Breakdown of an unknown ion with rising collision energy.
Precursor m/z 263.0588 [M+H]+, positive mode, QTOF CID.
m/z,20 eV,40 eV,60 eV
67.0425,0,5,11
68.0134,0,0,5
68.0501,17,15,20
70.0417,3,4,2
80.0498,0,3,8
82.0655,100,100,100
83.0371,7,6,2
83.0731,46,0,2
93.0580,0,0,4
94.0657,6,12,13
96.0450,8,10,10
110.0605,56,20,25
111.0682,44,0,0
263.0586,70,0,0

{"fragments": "111.0682 C6H9NO+; 110.0605 C6H8NO+; 96.0450 C5H6NO+; 94.0657 C6H8N+; 83.0731 C5H9N+; 82.0655 C5H8N+; 68.0501 C4H6N+; 67.0425 C4H5N+", "formula": "C13H11ClN2O2", "smiles": "Cc1noc(C)c1COc1ccc(C#N)cc1Cl", "name": "3-chloro-4-[(3,5-dimethyl-1,2-oxazol-4-yl)methoxy]benzonitrile"}
